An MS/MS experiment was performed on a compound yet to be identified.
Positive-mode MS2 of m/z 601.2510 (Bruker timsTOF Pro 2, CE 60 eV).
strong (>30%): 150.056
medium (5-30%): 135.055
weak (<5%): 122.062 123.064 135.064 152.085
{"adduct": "[2M+H]+", "neutral_mass": "300.1222", "precursor_ion": "C30H33N8O6+", "fragments": "150.056 C8H8NO2+; 135.055 C7H7N2O+; 122.062 C7H8NO+", "formula": "C15H16N4O3", "rdbe": "10", "groups": "carboxylic acid, amide, pyridine, pyrimidine", "smiles": "Cc1ncc(C(=O)NC(Cc2ccncc2)C(=O)O)c(C)n1"}
